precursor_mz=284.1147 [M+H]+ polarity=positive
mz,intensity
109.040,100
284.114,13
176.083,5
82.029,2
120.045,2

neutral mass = 283.1069
formula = C14H13N5O2
rdbe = 11
smiles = Cn1cc(C(=O)Oc2cccc(-c3ncn(C)n3)c2)cn1
instrument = Bruker timsTOF Pro 2
collision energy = stepped 20/40/60 eV
ccs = 173.5
